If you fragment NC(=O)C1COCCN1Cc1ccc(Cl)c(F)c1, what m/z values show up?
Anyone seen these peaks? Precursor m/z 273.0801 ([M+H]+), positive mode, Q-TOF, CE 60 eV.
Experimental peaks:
abundant (> 30 %):
143.007,107.030
less abundant (5–30 %):
108.037,116.991
low abundance (≤ 5 %):
83.030,123.000
Collision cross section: 159.3
